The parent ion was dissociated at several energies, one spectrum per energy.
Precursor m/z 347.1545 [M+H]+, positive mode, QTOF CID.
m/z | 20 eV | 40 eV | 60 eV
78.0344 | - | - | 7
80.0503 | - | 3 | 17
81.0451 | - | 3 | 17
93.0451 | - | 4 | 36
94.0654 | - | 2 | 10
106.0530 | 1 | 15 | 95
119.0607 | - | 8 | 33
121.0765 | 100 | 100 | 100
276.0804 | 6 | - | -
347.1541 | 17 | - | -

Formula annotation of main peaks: 121.0765 C7H9N2+, 119.0607 C7H7N2+, 106.0530 C6H6N2+, 94.0654 C6H8N+, 93.0451 C5H5N2+, 81.0451 C4H5N2+. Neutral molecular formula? C17H22N4O2S. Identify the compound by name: N-[(1-cyclopropyl-1H-imidazol-2-yl)methyl]-3-(pyrrolidine-1-sulfonyl)aniline. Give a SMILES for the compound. O=S(=O)(c1cccc(NCc2nccn2C2CC2)c1)N1CCCC1.
